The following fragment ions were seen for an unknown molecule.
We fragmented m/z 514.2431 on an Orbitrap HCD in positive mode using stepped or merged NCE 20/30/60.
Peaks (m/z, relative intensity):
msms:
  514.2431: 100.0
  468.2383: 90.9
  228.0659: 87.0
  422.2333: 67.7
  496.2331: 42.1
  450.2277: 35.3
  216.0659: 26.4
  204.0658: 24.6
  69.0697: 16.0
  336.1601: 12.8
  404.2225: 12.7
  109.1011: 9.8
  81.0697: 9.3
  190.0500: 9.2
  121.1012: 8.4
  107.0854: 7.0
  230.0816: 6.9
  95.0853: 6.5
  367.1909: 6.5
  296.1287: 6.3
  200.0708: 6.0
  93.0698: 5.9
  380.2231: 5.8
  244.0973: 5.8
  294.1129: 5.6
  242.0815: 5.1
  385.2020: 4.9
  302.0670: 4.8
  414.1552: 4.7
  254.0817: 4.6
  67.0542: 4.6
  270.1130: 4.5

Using [M+H]+, the arithmetic 514.2431 - 1.0073 gives 513.2358 Da for M.
116 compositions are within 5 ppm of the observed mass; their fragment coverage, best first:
C28H35NO8 -0.9 ppm, 100%
C23H32N9O3P -1.5 ppm, 100%
C24H31F4N5O3 -0.9 ppm, 97%
C22H36N5O7P +1.1 ppm, 93%
C23H42Cl2FN3O2S -0.1 ppm, 91%
Tie-break: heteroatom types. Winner C28H35NO8 (-0.9 ppm, RDBE 12); runner-up C23H32N9O3P needs more element kinds.
Product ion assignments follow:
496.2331 C28H34NO7+, loss of water (H2O)
468.2383 C27H34NO6+, loss of formic acid (or H2O + CO) (CH2O2)
450.2277 C27H32NO5+, loss of CH4O3
422.2333 C26H32NO4+, loss of C2H4O4
404.2225 C26H30NO3+, loss of C2H6O5
336.1601 C21H22NO3+, loss of C7H14O5
216.0659 C12H10NO3+, loss of C16H26O5
109.1011 C8H13+, loss of C20H23NO8
69.0697 C5H9+, loss of C23H27NO8; prenyl cation
Substructure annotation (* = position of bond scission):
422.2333 *CCC(*)N1Cc2c(cc3c4c2OC2C4C(CCC2(C)O)C(C)(CCC=C(C)C)O3)C1=O
109.1011 *C(*)(C)CCC=C(C)C
69.0697 *CC=C(C)C
It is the C28H35NO8 compound drawn as C12c3c4cc5c(c3OC1C(C)(O)CCC2C(C)(CCC=C(C)C)O4)CN(C(CCC(=O)O)C(=O)O)C5=O.
